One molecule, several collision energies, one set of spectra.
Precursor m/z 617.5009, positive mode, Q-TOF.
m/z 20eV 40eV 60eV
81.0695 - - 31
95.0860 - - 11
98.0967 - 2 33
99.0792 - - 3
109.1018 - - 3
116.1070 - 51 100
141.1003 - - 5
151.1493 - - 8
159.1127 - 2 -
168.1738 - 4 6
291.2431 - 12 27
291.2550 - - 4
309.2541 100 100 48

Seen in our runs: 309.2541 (C18H33N2O2+) tops the low-energy scan, 116.1070 (C6H14NO+) tops the high-energy scan.
{"adduct": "[2M+H]+", "formula": "C18H32N2O2", "name": "3-[2-(3-hydroxycyclobutyl)ethyl]-1-{spiro[5.5]undecan-3-yl}urea", "smiles": "O=C(NCCC1CC(O)C1)NC1CCC2(CCCCC2)CC1"}
